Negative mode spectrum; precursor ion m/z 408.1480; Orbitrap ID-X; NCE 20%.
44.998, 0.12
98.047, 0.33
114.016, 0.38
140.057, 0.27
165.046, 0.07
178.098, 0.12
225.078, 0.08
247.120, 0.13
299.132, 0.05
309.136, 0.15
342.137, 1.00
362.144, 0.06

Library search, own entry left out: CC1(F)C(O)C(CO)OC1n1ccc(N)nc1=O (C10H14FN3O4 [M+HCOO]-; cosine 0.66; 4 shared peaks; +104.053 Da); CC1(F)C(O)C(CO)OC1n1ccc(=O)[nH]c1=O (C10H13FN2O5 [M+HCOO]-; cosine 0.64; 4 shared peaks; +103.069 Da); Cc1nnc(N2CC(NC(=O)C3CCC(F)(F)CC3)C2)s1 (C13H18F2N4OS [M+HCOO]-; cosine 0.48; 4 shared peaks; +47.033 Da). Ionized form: [M+HCOO]-. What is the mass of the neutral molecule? 363.1507. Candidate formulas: C13H24F3NO7 (-1.9 ppm), C12H28ClFN3O4P (+2.2 ppm), C17H19F2N5O2 (-2.4 ppm), C10H25N3O11 (+2.4 ppm); 38 CHNOPSFCl formulas within 5 ppm. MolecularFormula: C17H19F2N5O2. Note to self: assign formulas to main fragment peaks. 342.137 C17H17FN5O2-; 309.136 C17H17N4O2-; 247.120 C12H15N4O2-; 178.098 C9H12N3O-; 114.016 C5H2F2N-.
